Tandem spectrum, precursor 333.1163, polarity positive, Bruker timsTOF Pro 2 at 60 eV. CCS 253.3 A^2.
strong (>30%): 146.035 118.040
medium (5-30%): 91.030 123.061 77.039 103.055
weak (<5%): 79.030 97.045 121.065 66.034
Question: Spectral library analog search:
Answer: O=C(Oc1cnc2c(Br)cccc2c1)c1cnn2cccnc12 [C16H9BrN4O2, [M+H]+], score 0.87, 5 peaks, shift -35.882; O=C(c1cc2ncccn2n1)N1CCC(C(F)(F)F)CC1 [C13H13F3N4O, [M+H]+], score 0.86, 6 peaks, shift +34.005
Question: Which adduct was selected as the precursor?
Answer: [M+H]+
Question: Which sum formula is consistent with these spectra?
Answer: C16H14F2N4O2
Question: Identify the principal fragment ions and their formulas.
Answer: 146.035 C7H4N3O+; 123.061 C8H8F+; 118.040 C6H4N3+; 103.055 C8H7+; 77.039 C6H5+
Question: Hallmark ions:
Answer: 77.039 = phenyl
Question: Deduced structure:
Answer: c1(OC(F)F)ccc(C)cc1CNC(=O)c1cnn2cccnc12
Question: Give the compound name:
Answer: N-{[2-(difluoromethoxy)-5-methylphenyl]methyl}pyrazolo[1,5-a]pyrimidine-3-carboxamide
